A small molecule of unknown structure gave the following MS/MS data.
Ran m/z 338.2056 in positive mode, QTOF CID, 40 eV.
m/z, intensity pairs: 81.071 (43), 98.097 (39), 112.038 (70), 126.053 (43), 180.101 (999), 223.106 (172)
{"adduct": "[M+H]+", "neutral_mass": "337.1977", "precursor_ion": "C15H27F3N3O2+", "fragments": "223.106 C9H14F3N2O+; 180.101 C8H13F3N+; 112.038 C3H5F3N+", "formula": "C15H26F3N3O2", "rdbe": "3", "groups": "alcohol; tertiary amine; urea; piperidine; trifluoromethyl", "smiles": "C(NC(=O)NC1CCC(O)CC1)C1CCN(CC(F)(F)F)CC1"}
